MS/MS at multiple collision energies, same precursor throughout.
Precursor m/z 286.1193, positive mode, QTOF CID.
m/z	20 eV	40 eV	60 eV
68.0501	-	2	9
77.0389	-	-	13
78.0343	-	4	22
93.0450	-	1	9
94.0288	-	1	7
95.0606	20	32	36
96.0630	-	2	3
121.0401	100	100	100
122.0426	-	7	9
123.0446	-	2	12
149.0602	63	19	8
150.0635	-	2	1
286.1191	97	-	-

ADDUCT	[M+H]+
FRAGMENTS	149.0602 C9H9O2+; 123.0446 C7H7O2+; 121.0401 C6H5N2O+; 95.0606 C5H7N2+; 78.0343 C5H4N+; 77.0389 C6H5+
FORMULA	C15H15N3O3
SMILES	O=C(NCc1ccc2c(c1)OCCO2)Nc1cccnc1
